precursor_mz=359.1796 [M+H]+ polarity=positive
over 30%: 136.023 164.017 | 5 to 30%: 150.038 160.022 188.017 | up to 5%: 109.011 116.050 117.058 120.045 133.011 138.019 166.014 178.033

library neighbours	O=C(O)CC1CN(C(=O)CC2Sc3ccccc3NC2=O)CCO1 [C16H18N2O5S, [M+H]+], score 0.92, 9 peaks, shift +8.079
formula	C20H26N2O2S
fragments	188.017 C10H6NOS+; 164.017 C8H6NOS+; 160.022 C9H6NS+; 150.038 C8H8NS+; 136.023 C7H6NS+; 109.011 C6H5S+
smiles	O=C1Nc2ccccc2SC1CC(=O)N(C1CCCC1)C1CCCC1
instrument	Bruker timsTOF Pro 2
collision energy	60 eV
ccs	187.1
